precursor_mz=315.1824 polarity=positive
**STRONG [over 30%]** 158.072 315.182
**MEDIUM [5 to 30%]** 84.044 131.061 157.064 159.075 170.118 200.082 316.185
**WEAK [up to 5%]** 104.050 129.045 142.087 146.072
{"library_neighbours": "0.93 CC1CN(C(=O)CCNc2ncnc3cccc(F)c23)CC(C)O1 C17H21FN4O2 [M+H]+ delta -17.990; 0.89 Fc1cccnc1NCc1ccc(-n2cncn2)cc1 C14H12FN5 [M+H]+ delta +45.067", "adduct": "[M+H]+", "candidate_formulas": "C17H22N4O2 (+2.7 ppm), C11H24F2N4O4 (-4.6 ppm), C10H19FN10O (+7.6 ppm), C14H23F5N2 (-9.6 ppm); 27 CHNOPSFCl formulas within 10 ppm", "formula": "C17H22N4O2", "fragments": "200.082 C11H10N3O+, 170.118 C9H16NO2+, 158.072 C9H8N3+, 146.072 C8H8N3+, 142.087 C7H12NO2+, 131.061 C8H7N2+, 129.045 C8H5N2+, 84.044 C4H6NO+", "groups": "amide; benzene ring; morpholine; pyrimidine", "smiles": "C(CNc1ncnc2ccccc12)C(=O)N1CC(C)OC(C)C1", "name": "1-(2,6-dimethylmorpholin-4-yl)-3-[(quinazolin-4-yl)amino]propan-1-one", "instrument": "Bruker timsTOF Pro 2", "collision_energy": "stepped 20/40/60 eV", "ccs": "181.0"}
